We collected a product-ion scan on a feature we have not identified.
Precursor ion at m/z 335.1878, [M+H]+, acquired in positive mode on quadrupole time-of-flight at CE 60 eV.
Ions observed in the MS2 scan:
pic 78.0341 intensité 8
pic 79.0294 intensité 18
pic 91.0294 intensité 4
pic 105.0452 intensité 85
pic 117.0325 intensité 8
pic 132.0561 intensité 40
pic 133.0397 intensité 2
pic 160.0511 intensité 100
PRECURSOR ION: C20H23N4O+
FRAGMENTS: 160.0511 C8H6N3O+, 132.0561 C7H6N3+, 78.0341 C5H4N+
FORMULA: C20H22N4O
SMILES: Cc1ccccc1C1CC(C)N(C(=O)c2c(C)nn3cccnc23)C1
